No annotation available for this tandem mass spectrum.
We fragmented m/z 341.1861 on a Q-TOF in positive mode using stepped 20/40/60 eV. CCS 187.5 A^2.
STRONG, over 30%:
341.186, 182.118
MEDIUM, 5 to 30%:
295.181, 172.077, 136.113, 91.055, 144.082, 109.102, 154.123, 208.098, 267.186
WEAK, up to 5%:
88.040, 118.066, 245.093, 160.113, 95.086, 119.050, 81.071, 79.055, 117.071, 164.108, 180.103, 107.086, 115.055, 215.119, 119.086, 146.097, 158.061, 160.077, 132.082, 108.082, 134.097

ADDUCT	[M+H]+
NEUTRAL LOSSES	CH2O2 (formic acid (or H2O + CO)) to 295.181
FORMULA	C20H24N2O3
SMILES	Cc1ccc(-c2cc(CN3C(C(=O)O)CC4CCCCC43)on2)cc1
